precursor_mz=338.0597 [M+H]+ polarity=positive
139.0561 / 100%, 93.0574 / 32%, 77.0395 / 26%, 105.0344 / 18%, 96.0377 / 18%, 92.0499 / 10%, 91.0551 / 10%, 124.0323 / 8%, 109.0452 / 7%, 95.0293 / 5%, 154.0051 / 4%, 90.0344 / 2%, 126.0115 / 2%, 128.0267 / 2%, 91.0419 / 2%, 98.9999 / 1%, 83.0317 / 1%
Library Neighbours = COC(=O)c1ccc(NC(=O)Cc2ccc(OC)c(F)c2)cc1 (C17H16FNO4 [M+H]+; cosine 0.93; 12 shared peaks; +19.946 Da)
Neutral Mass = 337.0517
Candidate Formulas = C16H13ClFNO4 (+2.1 ppm), C15H13FNO5P (+2.6 ppm), C11H11ClF3N5O2 (-8.6 ppm); 97 CHNOPSFCl formulas within 10 ppm
Formula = C16H13ClFNO4
Smiles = COc1ccc(CC(=O)Nc2ccc(C(=O)O)c(Cl)c2)cc1F
Name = 2-chloro-4-[2-(3-fluoro-4-methoxyphenyl)acetamido]benzoic acid
Instrument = Bruker timsTOF Pro 2
Collision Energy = 60 eV
Ccs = 182.7
